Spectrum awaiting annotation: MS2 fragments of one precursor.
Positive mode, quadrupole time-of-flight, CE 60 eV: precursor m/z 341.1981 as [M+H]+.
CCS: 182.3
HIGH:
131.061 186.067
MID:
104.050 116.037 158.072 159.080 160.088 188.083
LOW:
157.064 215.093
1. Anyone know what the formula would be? C19H24N4O2
2. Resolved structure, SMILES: CNc1ncnc2cc(C(=O)N3CCCC4(CCCOC4)C3)ccc12
